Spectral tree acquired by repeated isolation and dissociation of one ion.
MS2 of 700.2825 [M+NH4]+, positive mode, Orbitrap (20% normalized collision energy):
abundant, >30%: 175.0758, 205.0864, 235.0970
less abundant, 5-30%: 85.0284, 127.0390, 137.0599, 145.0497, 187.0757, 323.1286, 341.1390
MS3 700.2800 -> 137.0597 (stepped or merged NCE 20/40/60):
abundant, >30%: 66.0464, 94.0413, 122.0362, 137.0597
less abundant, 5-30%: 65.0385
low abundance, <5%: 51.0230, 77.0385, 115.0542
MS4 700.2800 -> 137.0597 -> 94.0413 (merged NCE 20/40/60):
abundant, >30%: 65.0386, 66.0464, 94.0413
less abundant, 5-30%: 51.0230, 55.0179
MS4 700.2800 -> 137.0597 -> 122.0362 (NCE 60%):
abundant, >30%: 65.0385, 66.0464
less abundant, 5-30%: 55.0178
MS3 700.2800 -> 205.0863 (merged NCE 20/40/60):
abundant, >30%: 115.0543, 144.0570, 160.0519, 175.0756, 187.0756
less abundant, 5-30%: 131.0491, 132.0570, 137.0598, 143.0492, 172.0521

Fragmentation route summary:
C32H46NO16+ -(C24H37NO14)-> C8H9O2+ -(C2H3O)-> C6H6O+
C32H46NO16+ -(C24H37NO14)-> C8H9O2+ -(CH3)-> C7H6O2+
C32H46NO16+ -(C20H33NO13)-> C12H13O3+
- Which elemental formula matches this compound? C32H42O16
- NPClassifier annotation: Shikimates and Phenylpropanoids / Lignans / Furofuranoid lignans
- State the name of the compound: Pinoresinol diglucoside
- SMILES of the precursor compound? COc1cc(C2OCC3C(c4ccc(OC5OC(CO)C(O)C(O)C5O)c(OC)c4)OCC23)ccc1OC1OC(CO)C(O)C(O)C1O
- Reported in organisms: Eucommia ulmoides, Sedum sarmentosum, Eleutherococcus senticosus
